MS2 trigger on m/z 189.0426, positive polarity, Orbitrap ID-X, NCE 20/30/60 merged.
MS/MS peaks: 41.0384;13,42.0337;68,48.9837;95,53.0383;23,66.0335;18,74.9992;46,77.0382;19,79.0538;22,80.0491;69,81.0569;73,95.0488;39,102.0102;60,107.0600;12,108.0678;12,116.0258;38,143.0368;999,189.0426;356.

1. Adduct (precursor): [M+H]+
2. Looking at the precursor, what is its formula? C7H10ClN2O2+
3. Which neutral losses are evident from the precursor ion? CH2O2 (formic acid (or H2O + CO)) to 143.0368
4. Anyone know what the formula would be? C7H9ClN2O2
5. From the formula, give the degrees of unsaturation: 4
6. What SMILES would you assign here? Cc1nn(CC(=O)O)c(C)c1Cl
